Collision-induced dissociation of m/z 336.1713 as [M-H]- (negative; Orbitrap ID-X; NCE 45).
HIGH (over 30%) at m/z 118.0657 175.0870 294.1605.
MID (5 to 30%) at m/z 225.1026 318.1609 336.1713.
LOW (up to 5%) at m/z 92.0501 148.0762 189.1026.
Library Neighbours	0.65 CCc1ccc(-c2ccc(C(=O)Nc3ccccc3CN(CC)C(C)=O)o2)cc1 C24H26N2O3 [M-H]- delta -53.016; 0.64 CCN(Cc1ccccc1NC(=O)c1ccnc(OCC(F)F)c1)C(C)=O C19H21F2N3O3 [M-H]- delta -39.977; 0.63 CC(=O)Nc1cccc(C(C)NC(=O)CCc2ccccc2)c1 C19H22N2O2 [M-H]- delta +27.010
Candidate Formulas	C17H27ClF3N (+0.5 ppm), C20H23N3O2 (-1.3 ppm), C15H26F3N3S (-4.1 ppm); 15 CHNOPSFCl formulas within 5 ppm
Formula	C20H23N3O2
Neutral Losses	C2H2O (ketene) to 294.1605
Groups	amide, aniline nitrogen, benzene ring, piperazine
Smiles	CC(=O)Nc1cc(C(=O)N2CCN(c3ccccc3)CC2)ccc1C
